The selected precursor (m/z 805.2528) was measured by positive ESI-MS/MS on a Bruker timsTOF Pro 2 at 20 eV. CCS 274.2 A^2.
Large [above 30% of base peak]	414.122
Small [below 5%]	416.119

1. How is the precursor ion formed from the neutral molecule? [2M+Na]+
2. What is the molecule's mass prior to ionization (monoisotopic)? 391.1314
3. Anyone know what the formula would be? C17H21N5O4S
